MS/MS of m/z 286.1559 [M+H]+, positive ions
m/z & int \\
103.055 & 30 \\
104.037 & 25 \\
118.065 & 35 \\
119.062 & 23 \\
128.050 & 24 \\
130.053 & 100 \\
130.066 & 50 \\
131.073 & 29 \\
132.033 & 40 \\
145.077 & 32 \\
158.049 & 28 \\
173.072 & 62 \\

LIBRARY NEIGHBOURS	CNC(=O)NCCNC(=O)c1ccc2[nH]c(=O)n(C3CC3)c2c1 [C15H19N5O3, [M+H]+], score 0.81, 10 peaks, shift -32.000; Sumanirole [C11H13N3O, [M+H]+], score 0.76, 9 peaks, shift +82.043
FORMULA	C16H19N3O2
SMILES	C=C(C)CCNC(=O)c1ccc2[nH]c(=O)n(C3CC3)c2c1
INSTRUMENT	Bruker timsTOF Pro 2
COLLISION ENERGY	60 eV
CCS	171.2
